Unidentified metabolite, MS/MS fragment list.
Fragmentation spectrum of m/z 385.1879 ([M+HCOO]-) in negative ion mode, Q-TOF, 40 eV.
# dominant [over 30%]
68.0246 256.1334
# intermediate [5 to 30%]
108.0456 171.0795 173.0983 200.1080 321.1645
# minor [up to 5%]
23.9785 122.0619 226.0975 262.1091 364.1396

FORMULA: C19H24N4O2
SMILES: O=C(N1CCC(O)(Cn2ccnn2)C1)C1(Cc2ccccc2)CCC1
NAME: 1-(1-benzylcyclobutanecarbonyl)-3-[(1H-1,2,3-triazol-1-yl)methyl]pyrrolidin-3-ol
